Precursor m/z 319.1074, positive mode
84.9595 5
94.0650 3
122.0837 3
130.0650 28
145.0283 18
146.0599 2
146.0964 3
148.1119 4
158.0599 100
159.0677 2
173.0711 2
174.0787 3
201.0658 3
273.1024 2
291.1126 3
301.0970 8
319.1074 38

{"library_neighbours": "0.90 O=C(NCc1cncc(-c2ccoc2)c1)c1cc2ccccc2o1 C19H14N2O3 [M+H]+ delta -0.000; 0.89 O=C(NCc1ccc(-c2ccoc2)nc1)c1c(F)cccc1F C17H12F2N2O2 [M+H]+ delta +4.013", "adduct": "[M+H]+", "candidate_formulas": "C12H24Cl2O5 (+0.1 ppm), C19H14N2O3 (-1.0 ppm), C15H18F3O2P (+1.5 ppm), C12H14N8OS (-3.2 ppm), C13H20Cl2N4O (-4.1 ppm); 36 CHNOPSFCl formulas within 5 ppm", "formula": "C19H14N2O3", "neutral_losses": "H2O (water) to 301.0970", "groups": "amide; benzene ring; pyridine; furan", "smiles": "O=C(NCc1ccc(-c2ccco2)nc1)c1cc2ccccc2o1", "instrument": "Orbitrap ID-X", "collision_energy": "45% (normalized)"}
